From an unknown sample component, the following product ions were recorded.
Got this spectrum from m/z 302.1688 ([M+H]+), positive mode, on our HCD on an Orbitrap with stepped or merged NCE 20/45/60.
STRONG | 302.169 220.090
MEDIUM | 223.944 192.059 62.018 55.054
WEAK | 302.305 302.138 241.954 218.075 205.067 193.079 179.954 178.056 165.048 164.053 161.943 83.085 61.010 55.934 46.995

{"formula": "C17H23N3S", "rdbe": "8", "smiles": "CN(c1ncnc2sc3c(c12)CCCC3)C1CCCCC1", "name": "GNF-Pf-4654"}
